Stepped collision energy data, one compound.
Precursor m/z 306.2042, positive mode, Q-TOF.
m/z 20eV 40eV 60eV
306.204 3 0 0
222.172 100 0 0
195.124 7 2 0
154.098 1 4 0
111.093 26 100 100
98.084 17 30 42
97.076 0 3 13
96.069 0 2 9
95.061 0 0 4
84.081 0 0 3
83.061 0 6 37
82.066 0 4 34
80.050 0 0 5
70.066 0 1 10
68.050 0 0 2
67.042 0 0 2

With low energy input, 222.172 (C11H20N5+) is the prominent product ion; with high energy input, 111.093 (C6H11N2+) is.
Q: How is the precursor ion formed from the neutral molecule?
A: [M+H]+
Q: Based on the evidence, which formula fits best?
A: C14H23N7O
Q: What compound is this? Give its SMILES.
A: Cc1noc(C2CN(Cc3ncnn3C(C)C)CCN2C)n1
